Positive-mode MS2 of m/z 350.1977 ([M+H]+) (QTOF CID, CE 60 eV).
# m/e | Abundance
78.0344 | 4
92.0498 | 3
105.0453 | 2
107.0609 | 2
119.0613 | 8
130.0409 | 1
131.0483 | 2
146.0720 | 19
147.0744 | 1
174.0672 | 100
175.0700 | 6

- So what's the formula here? C20H23N5O
- Write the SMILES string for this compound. Cc1cc(C)n2ncc(C(=O)N3CCCC(Nc4ccccc4)C3)c2n1
